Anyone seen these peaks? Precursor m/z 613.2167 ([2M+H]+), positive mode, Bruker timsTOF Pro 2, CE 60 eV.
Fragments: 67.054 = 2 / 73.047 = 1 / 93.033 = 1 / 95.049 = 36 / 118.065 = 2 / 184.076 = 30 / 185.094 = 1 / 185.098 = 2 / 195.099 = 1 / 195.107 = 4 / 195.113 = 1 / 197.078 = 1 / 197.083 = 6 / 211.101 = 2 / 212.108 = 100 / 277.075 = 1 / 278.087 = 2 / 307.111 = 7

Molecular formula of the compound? C15H18N2O3S. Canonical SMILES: CNS(=O)(=O)c1ccc2c(c1)N(C(=O)C1=CCCC1)CC2.
